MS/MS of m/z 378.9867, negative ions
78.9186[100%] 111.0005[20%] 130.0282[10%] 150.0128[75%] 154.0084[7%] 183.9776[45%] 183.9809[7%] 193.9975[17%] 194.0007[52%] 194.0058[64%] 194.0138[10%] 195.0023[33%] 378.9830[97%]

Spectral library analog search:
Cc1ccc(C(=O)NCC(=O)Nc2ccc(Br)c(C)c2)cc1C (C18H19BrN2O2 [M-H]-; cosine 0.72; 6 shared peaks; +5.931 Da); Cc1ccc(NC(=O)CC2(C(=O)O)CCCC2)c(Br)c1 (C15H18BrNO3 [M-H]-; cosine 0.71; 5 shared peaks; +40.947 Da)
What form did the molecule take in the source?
[M-H]-
What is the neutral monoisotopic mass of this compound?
379.9927
Best-fit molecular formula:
C16H14BrClN2O2
Candidate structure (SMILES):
Cc1cc(Br)ccc1NC(=O)CNC(=O)c1ccc(Cl)cc1
Instrument:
Bruker timsTOF Pro 2
CE:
stepped 20/40/60 eV
CCS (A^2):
191.8
